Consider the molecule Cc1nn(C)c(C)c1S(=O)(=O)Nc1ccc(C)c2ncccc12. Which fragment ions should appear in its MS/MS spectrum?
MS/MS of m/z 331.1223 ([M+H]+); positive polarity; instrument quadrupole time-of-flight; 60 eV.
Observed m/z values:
130.065 352 C9H8N+
142.053 70 C9H6N2+
157.076 999 C10H9N2+
